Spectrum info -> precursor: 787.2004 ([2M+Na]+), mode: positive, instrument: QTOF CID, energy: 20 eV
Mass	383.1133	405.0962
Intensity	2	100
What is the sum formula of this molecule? C17H14F4N4O2.
